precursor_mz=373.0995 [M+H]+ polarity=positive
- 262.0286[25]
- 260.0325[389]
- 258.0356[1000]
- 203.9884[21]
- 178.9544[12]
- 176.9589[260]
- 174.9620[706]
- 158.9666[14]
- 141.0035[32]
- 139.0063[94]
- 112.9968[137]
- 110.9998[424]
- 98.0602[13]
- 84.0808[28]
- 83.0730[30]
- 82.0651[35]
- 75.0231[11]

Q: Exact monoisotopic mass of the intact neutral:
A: 372.0911
Q: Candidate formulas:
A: C13H22ClFN2O5S (+0.1 ppm), C16H21ClN2O4S (+3.1 ppm), C18H12N8S (+4.5 ppm), C12H17N6O6P (-6.7 ppm); 147 CHNOPSFCl formulas within 10 ppm
Q: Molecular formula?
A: C16H21ClN2O4S
Q: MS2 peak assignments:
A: 258.0356 C11H13ClNO2S+, 174.9620 C6H4ClO2S+, 110.9998 C6H4Cl+, 82.0651 C5H8N+
Q: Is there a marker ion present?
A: 84.0808 = tetrahydropyridinium (piperidine type)
Q: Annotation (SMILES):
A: O=C(C1CCCCN1S(=O)(=O)c1ccccc1Cl)N1CCOCC1
Q: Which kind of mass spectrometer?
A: Bruker timsTOF Pro 2
Q: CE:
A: 40 eV
Q: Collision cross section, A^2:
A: 175.2
